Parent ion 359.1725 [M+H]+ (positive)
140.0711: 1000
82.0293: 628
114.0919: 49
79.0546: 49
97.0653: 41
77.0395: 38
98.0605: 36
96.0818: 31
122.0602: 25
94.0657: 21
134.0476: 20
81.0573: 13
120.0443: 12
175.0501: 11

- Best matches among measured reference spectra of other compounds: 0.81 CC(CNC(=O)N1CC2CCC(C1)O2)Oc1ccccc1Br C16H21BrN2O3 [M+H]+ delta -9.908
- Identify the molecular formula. C18H22N4O4
- Note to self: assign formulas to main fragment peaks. 140.0711 C7H10NO2+; 114.0919 C6H12NO+; 97.0653 C6H9O+; 82.0293 C4H4NO+; 79.0546 C6H7+
- Does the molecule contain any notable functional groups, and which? methoxy; urea; benzene ring; morpholine
- Give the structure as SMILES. COc1ccccc1-c1noc(C(C)NC(=O)N2CC3CCC(C2)O3)n1
- Which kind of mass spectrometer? Bruker timsTOF Pro 2
- Collision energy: 60 eV
